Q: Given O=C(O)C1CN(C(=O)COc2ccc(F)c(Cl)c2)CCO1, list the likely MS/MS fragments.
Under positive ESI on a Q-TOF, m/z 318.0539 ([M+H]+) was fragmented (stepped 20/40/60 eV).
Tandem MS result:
85.052 : 3 C4H7NO+ | 86.061 : 23 C4H8NO+ | 95.030 : 12 C6H4F+ | 98.061 : 9 C5H8NO+ | 108.985 : 7 |
127.064 : 22 C6H9NO2+ | 128.991 : 37 C6H3ClF+ | 131.006 : 10 C6H5ClF+ | 132.066 : 3 C5H10NO3+ | 144.067 : 13 C6H10NO3+ |
159.002 : 32 C7H5ClFO+ | 173.070 : 5 | 244.054 : 9 C11H12ClFNO2+ | 272.049 : 100 C12H12ClFNO3+ | 318.054 : 46 C13H14ClFNO5+
